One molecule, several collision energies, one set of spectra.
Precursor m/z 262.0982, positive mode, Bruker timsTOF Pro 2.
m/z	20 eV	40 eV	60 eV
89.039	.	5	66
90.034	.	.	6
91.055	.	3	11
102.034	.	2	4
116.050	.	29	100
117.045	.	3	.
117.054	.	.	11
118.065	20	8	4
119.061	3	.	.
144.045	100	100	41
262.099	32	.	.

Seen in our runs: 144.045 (C9H6NO+) tops the low-energy scan, 116.050 (C8H6N+) tops the high-energy scan.
Identify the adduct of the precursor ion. [M+H]+
Which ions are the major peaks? 144.045 C9H6NO+, 118.065 C8H8N+, 116.050 C8H6N+
Formula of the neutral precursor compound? C16H11N3O
Suggested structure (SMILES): N#Cc1ccc(NC(=O)c2c[nH]c3ccccc23)cc1
